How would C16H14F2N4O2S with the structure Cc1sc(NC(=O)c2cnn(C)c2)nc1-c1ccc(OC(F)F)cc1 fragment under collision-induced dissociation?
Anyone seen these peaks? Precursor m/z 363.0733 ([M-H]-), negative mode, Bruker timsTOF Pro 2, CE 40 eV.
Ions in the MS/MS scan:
# TALL (over 30%)
149.047
# MEDIUM (5 to 30%)
81.046 [C4H5N2-],106.042 [C5H4N3-],228.030 [C10H8F2NOS-],255.042 [C11H9F2N2OS-]
# SHORT (up to 5%)
363.072 [C16H13F2N4O2S-]
CCS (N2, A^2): 190.9
